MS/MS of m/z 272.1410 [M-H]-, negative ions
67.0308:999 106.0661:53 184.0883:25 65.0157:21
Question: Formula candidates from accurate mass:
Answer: C8H19N9S (-0.5 ppm), C7H21ClFN7O (+1.0 ppm), C15H19N3O2 (+2.0 ppm), C14H24ClNO2 (-4.7 ppm); 12 CHNOPSFCl formulas within 10 ppm
Question: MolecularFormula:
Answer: C15H19N3O2
Question: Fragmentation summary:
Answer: 106.0661 C7H8N-, 67.0308 C3H3N2-
Question: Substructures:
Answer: carboxylic acid, aniline nitrogen, benzene ring, pyrazole
Question: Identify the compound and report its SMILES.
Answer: Cc1cc(NC(C)CCn2cccn2)cc(C(=O)O)c1
Question: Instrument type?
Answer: Bruker timsTOF Pro 2
Question: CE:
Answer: 40 eV
Question: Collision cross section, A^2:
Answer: 171.0
